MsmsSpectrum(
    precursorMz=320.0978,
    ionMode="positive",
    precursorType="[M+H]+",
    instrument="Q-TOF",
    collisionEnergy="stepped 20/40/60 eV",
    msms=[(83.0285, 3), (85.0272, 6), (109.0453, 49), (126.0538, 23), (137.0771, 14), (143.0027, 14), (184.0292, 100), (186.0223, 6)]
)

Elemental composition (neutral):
C14H14FN5OS
Which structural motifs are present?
thioether; benzene ring; aryl fluoride
Compound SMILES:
CCC(Sc1nnc2nc(O)c(C)nn12)c1ccc(F)cc1
